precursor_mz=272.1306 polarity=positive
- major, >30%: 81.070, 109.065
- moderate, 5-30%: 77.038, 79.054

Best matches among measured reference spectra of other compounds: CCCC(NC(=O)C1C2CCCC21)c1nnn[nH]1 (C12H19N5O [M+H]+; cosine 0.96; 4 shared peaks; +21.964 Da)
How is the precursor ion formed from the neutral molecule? [M+H]+
Formula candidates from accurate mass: C7H22N5O2PS (+0.5 ppm), C13H21NO3S (-3.3 ppm), C11H15F2N5O (-4.2 ppm), C13H18FNO4 (+4.9 ppm), C14H19F2NS (+9.9 ppm); 19 CHNOPSFCl formulas within 10 ppm
Neutral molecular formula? C13H21NO3S
Product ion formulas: 109.065 C7H9O+; 81.070 C6H9+; 79.054 C6H7+; 77.038 C6H5+
Which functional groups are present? amide, sulfone
Elucidated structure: CC1(C)CN(C(=O)C2C3CCCC32)CCS1(=O)=O
Which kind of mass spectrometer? Bruker timsTOF Pro 2
Energy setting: stepped 20/40/60 eV
Collision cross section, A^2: 162.3
